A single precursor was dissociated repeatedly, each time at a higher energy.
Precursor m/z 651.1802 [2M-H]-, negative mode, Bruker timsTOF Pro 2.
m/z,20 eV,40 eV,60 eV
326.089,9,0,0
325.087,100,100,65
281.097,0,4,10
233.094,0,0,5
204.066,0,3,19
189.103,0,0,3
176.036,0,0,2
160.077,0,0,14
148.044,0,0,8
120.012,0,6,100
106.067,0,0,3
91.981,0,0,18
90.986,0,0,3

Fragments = 281.097 C13H17N2O3S-; 160.077 C10H10NO-; 120.012 C3H6NO2S-; 91.981 CH2NO2S-
Formula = C14H18N2O5S
Smiles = N1(CCC(=O)Nc2cc(C(=O)O)ccc2C)CCCS1(=O)=O
Name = 3-[3-(1,1-dioxo-1lambda6,2-thiazolidin-2-yl)propanamido]-4-methylbenzoic acid
